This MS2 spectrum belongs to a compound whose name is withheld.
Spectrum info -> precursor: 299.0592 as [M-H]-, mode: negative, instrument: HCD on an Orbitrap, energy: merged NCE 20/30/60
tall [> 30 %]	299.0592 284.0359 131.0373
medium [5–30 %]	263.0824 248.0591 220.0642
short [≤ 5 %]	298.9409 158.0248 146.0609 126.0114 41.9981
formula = C16H13ClN2O2
smiles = COc1ccc2[nH]c(C(=O)Nc3ccccc3Cl)cc2c1
